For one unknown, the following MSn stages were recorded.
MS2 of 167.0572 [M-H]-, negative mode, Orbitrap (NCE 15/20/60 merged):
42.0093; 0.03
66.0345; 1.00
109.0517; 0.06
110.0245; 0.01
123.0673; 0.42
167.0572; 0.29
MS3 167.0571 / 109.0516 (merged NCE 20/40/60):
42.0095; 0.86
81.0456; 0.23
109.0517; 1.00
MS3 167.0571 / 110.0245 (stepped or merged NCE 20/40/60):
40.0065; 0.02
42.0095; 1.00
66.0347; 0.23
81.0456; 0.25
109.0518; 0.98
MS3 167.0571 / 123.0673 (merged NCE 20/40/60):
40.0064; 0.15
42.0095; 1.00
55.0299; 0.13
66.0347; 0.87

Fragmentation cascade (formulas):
C6H7N4O2-, minus C2H2O2 gives C4H5N4-
C6H7N4O2-, minus CH3N3 gives C5H4NO2-
C6H7N4O2-, minus CO2 gives C5H7N4-
Q: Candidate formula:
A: C6H8N4O2
Q: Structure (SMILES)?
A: O=C(O)Cn1nnnc1C1CC1
